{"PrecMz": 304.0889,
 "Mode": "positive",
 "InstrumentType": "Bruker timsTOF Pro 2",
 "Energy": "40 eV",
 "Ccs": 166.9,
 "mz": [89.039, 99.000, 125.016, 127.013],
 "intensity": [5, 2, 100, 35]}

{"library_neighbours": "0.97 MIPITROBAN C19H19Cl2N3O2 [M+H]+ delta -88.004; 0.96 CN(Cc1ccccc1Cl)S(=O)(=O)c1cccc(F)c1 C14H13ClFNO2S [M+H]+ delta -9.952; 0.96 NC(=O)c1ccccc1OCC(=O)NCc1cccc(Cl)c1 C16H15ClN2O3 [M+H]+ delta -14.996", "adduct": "[M+H]+", "formula": "C12H18ClN3O2S", "fragments": "125.016 C7H6Cl+, 89.039 C7H5+", "name": "(3R)-3-amino-N-[(4-chlorophenyl)methyl]-N-methylpyrrolidine-1-sulfonamide", "smiles": "CN(Cc1ccc(Cl)cc1)S(=O)(=O)N1CCC(N)C1"}
